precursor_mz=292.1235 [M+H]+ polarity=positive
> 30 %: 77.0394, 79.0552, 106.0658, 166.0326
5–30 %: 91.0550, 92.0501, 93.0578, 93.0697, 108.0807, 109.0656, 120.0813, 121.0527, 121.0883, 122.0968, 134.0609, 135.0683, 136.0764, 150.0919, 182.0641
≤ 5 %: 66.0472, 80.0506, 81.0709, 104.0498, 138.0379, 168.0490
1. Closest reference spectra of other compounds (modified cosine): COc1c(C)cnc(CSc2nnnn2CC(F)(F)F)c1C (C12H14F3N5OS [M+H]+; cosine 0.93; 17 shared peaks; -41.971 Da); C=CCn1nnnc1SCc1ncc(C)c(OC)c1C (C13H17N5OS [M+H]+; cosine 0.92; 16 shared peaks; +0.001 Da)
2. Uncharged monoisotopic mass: 291.1154
3. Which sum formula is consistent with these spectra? C13H17N5OS
4. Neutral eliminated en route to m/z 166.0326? C5H10N4
5. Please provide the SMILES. COc1c(C)cnc(CSc2nnnn2C2CC2)c1C
6. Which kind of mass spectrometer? Bruker timsTOF Pro 2
7. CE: 60 eV
8. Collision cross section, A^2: 167.4
